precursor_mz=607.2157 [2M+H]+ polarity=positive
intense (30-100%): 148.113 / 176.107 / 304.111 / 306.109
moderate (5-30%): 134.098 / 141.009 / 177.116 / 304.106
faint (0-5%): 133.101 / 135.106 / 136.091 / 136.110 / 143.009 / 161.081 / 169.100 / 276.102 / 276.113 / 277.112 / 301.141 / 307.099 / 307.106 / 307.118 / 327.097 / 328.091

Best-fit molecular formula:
C17H18ClNO2
Precursor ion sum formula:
C34H37Cl2N2O4+
Fragment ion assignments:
176.107 C11H14NO+; 148.113 C10H14N+; 141.009 C7H6ClO+; 134.098 C9H12N+
Rings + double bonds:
9
Canonical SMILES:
Cc1cc(C)c(NC(=O)COc2ccccc2Cl)c(C)c1
What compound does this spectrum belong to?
2-(2-chlorophenoxy)-N-(2,4,6-trimethylphenyl)acetamide
MS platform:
Bruker timsTOF Pro 2
Energy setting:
40 eV
CCS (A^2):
247.0
